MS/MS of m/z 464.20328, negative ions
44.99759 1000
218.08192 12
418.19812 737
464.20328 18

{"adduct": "[M+HCOO]-", "neutral_mass": "419.2056", "formula": "C21H29N3O6", "precursor_ion": "C22H30N3O8-", "fragments": "418.19812 C21H28N3O6-; 44.99759 CHO2-", "smiles": "CCOC(=O)C1CCN(C(=O)NC2CC(=O)N(c3ccc(OC)c(OC)c3)C2)CC1", "instrument": "Orbitrap ID-X", "collision_energy": "NCE 15%"}
